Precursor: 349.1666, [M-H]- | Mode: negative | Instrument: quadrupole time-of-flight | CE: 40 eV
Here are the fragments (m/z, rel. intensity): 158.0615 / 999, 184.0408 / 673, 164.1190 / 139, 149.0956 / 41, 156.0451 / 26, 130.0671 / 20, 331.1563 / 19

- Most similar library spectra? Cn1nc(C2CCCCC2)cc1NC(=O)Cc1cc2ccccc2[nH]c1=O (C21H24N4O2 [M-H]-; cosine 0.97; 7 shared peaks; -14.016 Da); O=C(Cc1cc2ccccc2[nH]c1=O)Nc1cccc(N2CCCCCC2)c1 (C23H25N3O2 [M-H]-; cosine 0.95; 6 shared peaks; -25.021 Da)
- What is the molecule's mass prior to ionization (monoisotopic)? 350.1743
- Formula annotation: C20H22N4O2
- Which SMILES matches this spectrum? Cn1nc(C2CCCC2)cc1NC(=O)Cc1cc2ccccc2[nH]c1=O
